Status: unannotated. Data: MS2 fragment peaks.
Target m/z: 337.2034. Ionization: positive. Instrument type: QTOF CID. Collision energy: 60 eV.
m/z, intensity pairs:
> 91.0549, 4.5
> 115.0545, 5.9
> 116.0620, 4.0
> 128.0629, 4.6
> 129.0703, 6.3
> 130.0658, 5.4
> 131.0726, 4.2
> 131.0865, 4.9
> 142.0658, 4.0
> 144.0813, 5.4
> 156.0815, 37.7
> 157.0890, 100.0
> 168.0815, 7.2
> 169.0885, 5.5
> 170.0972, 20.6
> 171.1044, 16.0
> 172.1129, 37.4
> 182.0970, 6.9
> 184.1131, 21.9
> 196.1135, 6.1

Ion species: [M+H]+
Formula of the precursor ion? C20H25N4O+
What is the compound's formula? C20H24N4O
Degree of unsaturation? 11
Which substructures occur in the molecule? amide; benzene ring; indole; pyrazole
Structure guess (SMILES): Cc1ccc2c(CCNC(=O)c3ccnn3C3CCC3)cn(C)c2c1
